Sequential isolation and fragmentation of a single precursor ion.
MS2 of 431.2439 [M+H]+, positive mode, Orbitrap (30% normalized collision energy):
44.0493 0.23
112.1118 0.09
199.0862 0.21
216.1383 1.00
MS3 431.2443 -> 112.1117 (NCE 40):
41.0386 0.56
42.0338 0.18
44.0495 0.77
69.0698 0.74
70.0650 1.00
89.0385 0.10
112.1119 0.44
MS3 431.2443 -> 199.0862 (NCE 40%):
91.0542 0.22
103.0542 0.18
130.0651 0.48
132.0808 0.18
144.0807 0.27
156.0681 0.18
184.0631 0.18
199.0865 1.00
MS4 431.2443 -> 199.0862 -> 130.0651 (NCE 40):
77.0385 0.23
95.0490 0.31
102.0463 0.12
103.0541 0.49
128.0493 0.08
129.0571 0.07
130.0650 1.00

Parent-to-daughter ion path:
C26H31N4O2+ -(C19H17N3O2)-> C7H14N+
C26H31N4O2+ -(C14H20N2O)-> C12H11N2O+ -(C3H3NO)-> C9H8N+
formula	C26H30N4O2
smiles	Cc1ccccc1-n1ncc(C(=O)NC2CC3(CCN(C)CC3)Oc3ccccc32)c1C
